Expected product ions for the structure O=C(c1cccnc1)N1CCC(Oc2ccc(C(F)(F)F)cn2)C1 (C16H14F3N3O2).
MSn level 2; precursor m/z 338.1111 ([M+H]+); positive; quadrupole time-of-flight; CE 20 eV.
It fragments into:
strong (>30%): 106.0292 [C6H4NO+] 175.0870 [C10H11N2O+] 338.1115 [C16H15F3N3O2+]
medium (5-30%): 164.0324 [C6H5F3NO+] 318.1061 [C16H14F2N3O2+]
weak (<5%): 78.0346
